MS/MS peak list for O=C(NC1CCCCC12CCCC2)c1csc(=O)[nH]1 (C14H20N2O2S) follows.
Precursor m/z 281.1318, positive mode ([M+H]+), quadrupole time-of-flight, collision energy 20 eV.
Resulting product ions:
m/e | relative abundance
81.070 | 26
95.086 | 9
127.981 | 25
137.133 | 18
145.008 | 100
281.133 | 10
Collision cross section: 165.7
